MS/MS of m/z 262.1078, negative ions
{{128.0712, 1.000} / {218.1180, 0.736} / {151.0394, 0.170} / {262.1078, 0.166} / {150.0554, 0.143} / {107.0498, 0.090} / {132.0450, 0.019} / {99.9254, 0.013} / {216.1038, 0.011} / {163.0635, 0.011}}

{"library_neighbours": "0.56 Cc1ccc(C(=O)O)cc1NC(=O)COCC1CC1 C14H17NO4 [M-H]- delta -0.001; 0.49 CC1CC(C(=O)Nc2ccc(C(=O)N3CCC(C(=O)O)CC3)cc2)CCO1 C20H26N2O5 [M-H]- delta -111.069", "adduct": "[M-H]-", "neutral_mass": "263.1158", "candidate_formulas": "C9H18ClN5O2 (+0.7 ppm), C8H18N5O3P (+1.3 ppm), C12H19F2NOS (-1.8 ppm), C14H17NO4 (-2.6 ppm); 8 CHNOPSFCl formulas within 5 ppm", "formula": "C14H17NO4", "precursor_ion": "C14H16NO4-", "fragments": "218.1180 C13H16NO2-; 150.0554 C8H8NO2-; 128.0712 C6H10NO2-", "smiles": "Cc1ccc(O)c(C(=O)N2CCC(C(=O)O)CC2)c1", "instrument": "Orbitrap ID-X", "collision_energy": "NCE 30"}
